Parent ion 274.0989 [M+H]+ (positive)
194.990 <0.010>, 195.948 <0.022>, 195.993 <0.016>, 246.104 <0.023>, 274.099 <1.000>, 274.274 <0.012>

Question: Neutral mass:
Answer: 273.0914
Question: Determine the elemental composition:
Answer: C14H12FN3O2
Question: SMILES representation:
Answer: CCCc1nc(-c2nc3cccc(F)c3c(=O)[nH]2)co1
Question: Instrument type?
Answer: Orbitrap ID-X
Question: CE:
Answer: 20% (normalized)
